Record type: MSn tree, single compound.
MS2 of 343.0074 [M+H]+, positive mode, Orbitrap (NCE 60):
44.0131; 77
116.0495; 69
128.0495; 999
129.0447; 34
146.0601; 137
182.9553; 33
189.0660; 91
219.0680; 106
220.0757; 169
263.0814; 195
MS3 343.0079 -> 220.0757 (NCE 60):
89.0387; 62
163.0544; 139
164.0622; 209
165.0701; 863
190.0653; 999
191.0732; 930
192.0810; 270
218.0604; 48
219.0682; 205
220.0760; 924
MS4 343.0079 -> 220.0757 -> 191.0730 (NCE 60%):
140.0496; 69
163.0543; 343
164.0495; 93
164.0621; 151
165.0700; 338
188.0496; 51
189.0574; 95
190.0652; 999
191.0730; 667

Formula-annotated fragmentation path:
C16H12BrN2O2+ -(CH2BrNO)-> C15H10NO+ -(CHO)-> C14H9N+
What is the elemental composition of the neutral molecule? C16H11BrN2O2
SMILES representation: NC(=O)c1cc(Oc2ccc(Br)cc2)nc2ccccc12
